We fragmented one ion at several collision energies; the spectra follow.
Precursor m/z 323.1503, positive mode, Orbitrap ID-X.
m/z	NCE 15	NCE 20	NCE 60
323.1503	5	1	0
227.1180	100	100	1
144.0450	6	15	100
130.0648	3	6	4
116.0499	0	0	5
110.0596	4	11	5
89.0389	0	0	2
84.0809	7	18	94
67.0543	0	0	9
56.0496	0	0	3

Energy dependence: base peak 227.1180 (C14H15N2O+) at low CE -> 144.0450 (C9H6NO+) at high CE.
{"adduct": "[M+H]+", "fragments": "227.1180 C14H15N2O+, 144.0450 C9H6NO+, 110.0596 C6H8NO+, 84.0809 C5H10N+", "formula": "C18H18N4O2", "smiles": "O=C(c1cc2ccccc2[nH]1)N1CCCC(Oc2cnccn2)C1"}
